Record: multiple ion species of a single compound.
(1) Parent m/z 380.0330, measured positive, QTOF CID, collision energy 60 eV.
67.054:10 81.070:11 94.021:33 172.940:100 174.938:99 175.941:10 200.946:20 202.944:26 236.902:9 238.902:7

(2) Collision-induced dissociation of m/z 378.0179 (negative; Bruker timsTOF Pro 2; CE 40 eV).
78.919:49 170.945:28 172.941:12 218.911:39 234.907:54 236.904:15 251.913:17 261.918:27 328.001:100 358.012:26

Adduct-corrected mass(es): 379.0257 from 380.0330 as [M+H]+, 379.0252 from 378.0179 as [M-H]-.
{"formula": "C14H19BrFNO3S", "fragments": "from the [M-H]- precursor, 358.012 C14H17BrNO3S-; 328.001 C13H15BrNO2S-; 251.913 C6H4BrFNO2S-; 218.911 C6H4BrO2S-; 78.919 Br-", "smiles": "C(NS(=O)(=O)c1cc(Br)ccc1F)C1(CO)CCCCC1"}
